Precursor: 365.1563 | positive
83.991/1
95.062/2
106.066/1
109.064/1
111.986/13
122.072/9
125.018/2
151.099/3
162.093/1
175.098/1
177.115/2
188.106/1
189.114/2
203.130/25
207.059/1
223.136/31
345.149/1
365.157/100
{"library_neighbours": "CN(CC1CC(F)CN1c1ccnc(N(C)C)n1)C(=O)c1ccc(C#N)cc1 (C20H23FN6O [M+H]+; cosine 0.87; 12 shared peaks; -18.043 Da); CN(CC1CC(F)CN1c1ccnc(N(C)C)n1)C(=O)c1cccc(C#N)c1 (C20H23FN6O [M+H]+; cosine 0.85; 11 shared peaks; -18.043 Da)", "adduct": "[M+H]+", "candidate_formulas": "C20H22F2O4 (+1.1 ppm), C16H21FN6OS (+2.4 ppm), C21H18F2N4 (-2.6 ppm), C14H25ClN4O5 (-6.4 ppm), C12H23F3N2O7 (+9.0 ppm); 83 CHNOPSFCl formulas within 10 ppm", "formula": "C16H21FN6OS", "groups": "amide, pyrrolidine, thiazole, pyrimidine", "smiles": "c1cnc(N(C)C)nc1N1CC(F)CC1CN(C)C(=O)c1cscn1", "instrument": "Bruker timsTOF Pro 2", "collision_energy": "20/40/60 eV combined", "ccs": "186.3"}
